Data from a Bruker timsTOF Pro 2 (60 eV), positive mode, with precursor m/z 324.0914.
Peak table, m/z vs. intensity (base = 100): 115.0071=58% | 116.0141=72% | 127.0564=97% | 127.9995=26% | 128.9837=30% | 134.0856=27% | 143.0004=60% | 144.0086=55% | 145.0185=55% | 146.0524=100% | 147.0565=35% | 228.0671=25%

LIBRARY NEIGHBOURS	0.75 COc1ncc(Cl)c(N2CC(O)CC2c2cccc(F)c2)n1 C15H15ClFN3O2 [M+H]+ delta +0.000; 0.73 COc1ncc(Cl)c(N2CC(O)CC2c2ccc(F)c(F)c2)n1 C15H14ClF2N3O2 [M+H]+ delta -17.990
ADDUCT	[M+H]+
NEUTRAL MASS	323.0837
FORMULA	C15H15ClFN3O2
FRAGMENTS	146.0524 C10H7F+; 143.0004 C5H4ClN2O+
SMILES	COc1ncc(Cl)c(N2CC(O)CC2c2ccc(F)cc2)n1
